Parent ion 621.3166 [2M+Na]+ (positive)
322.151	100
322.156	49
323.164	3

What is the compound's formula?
C17H21N3O2
Which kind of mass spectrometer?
Bruker timsTOF Pro 2
Collision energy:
40 eV
Collision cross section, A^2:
239.2
